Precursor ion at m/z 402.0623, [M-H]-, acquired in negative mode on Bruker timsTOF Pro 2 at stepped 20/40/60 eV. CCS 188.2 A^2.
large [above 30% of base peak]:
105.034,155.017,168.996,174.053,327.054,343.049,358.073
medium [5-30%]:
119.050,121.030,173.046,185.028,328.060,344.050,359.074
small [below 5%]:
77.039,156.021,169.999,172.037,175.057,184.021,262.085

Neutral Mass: 403.0701
Precursor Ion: C17H15F3NO5S-
Fragments: 358.073 C16H15F3NO3S-; 174.053 C8H7F3N-; 168.996 C7H5O3S-; 155.017 C7H7O2S-; 105.034 C7H5O-
Neutral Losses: CO2 (carbon dioxide) to 358.073
Formula: C17H16F3NO5S
Rdbe: 9
Groups: carboxylic acid; methoxy; aniline nitrogen; sulfonamide; benzene ring; trifluoromethyl
Name: 2-(4-methoxy-3-{[4-methyl-3-(trifluoromethyl)phenyl]sulfamoyl}phenyl)acetic acid
Smiles: COc1ccc(CC(=O)O)cc1S(=O)(=O)Nc1ccc(C)c(C(F)(F)F)c1
